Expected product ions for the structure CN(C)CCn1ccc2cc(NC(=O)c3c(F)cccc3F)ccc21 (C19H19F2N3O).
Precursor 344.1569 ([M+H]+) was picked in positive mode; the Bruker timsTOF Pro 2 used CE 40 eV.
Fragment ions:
141.0153 999 C7H3F2O+
72.0819 595 C4H10N+
287.0996 405 C16H13F2N2O+
299.1004 195 C17H13F2N2O+
301.1153 179 C17H15F2N2O+
160.0767 174
281.0897 110 C17H11F2N2+
157.0768 87
148.0764 56
158.0842 55 C10H10N2+
142.0660 45
132.0821 42
144.0820 41
70.0660 38 C4H8N+
162.0917 33
273.0831 32 C15H11F2N2O+
159.0920 32 C10H11N2+
